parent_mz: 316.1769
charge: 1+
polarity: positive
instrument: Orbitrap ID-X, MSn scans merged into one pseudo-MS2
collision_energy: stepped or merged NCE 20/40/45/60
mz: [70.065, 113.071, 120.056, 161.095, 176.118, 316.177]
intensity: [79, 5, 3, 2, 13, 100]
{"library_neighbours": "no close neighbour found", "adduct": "[M+H]+", "candidate_formulas": "C16H21N5O2 (+0.3 ppm), C12H26FNO7 (+0.9 ppm), C11H24F3N5S (-2.6 ppm), C10H27Cl2N7 (-2.8 ppm); 12 CHNOPSFCl formulas within 5 ppm", "formula": "C16H21N5O2", "diagnostic_ions": "70.065 = pyrrolinium (proline/pyrrolidine immonium)", "groups": "amide; pyrrolidine; imidazole", "smiles": "CC(C)(C)c1cn2nc(C(=O)N3CCCC3C(N)=O)ccc2n1"}
